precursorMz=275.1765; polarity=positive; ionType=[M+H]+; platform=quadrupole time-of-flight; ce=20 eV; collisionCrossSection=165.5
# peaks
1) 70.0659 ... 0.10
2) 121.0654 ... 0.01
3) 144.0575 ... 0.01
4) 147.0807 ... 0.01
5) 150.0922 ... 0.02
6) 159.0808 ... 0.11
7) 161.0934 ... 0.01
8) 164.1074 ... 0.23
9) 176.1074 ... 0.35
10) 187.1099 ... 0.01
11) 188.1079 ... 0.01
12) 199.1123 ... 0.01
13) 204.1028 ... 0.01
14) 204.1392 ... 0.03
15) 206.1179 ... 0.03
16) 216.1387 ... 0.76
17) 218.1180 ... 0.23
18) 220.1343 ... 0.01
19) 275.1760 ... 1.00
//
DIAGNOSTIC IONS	70.0659 = pyrrolinium (proline/pyrrolidine immonium)
FORMULA	C16H22N2O2
GROUPS	amide; methoxy; tertiary amine; benzene ring; pyrrolidine
SMILES	c1(OC)cccc(C2C(NC(C)=O)CCN2C2CC2)c1
NAME	N-[1-cyclopropyl-2-(3-methoxyphenyl)pyrrolidin-3-yl]acetamide
